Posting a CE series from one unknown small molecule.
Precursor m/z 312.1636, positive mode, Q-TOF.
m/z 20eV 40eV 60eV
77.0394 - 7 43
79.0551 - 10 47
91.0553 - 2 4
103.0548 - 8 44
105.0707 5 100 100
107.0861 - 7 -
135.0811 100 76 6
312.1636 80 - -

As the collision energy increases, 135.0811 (C9H11O+) gives way to 105.0707 (C8H9+) as the dominant ion.
Question: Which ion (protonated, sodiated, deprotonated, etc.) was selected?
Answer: [M+H]+
Question: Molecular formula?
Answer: C16H25NO3S
Question: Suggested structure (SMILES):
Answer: COc1cccc(CN2CCC(C)(C)S(=O)(=O)CC2)c1C
